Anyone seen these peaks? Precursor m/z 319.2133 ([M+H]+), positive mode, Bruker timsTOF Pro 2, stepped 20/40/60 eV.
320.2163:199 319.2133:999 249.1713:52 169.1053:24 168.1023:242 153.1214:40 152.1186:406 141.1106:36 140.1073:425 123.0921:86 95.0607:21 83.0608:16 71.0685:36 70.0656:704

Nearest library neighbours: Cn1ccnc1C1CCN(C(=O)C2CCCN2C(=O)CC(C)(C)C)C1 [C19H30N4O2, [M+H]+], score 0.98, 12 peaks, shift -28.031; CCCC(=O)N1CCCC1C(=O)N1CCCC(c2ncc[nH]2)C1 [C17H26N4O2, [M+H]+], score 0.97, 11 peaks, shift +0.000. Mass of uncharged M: 318.2056. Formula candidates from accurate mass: C17H26N4O2 (+1.4 ppm), C15H31N2O3P (-3.8 ppm), C13H22N10 (+9.8 ppm); 15 CHNOPSFCl formulas within 10 ppm. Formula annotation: C17H26N4O2. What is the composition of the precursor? C17H27N4O2+. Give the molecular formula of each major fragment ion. 168.1023 C9H14NO2+, 152.1186 C8H14N3+, 140.1073 C8H14NO+, 123.0921 C7H11N2+, 70.0656 C4H8N+. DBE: 7. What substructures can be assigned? amide, pyrrolidine, imidazole. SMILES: CCCC(=O)N1CCCC1C(=O)N1CCC(c2nccn2C)C1.
